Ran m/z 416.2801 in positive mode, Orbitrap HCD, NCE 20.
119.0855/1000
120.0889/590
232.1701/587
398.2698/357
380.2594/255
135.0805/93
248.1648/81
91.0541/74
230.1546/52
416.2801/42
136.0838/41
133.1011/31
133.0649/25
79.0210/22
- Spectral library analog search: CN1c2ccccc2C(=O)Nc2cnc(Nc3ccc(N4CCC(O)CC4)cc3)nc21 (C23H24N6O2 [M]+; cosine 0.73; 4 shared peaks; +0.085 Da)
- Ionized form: [M+H]+
- If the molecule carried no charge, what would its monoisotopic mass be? 415.2723
- Which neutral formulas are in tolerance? C16H39FN5O4P (+1.1 ppm), C25H37NO4 (+1.4 ppm), C26H33N5 (-1.9 ppm), C23H34FN5O (-4.6 ppm); 18 CHNOPSFCl formulas within 5 ppm
- Write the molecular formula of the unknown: C25H37NO4
- Formula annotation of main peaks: 398.2698 C25H36NO3+; 232.1701 C15H22NO+; 119.0855 C9H11+
- How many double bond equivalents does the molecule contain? 8
- What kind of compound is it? Benzenoids > Benzene and substituted derivatives > Benzyl alcohols
- Please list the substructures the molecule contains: phenol, alcohol, secondary amine, benzene ring
- Substance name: salmeterol
- Predicted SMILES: OCc1cc(C(O)CNCCCCCCOCCCCc2ccccc2)ccc1O
